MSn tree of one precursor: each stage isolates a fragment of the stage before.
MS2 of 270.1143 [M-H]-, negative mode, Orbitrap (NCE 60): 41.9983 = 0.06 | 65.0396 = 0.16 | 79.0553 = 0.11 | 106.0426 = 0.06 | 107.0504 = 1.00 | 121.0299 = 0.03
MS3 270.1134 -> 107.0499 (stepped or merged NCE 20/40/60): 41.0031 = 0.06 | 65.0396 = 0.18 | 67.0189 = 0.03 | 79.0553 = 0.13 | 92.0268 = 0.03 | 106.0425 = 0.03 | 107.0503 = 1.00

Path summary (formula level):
C16H16NO3- -(C9H9NO2)-> C7H7O-
FORMULA	C16H17NO3
SMILES	COc1cccc(CNC(=O)Cc2cccc(O)c2)c1
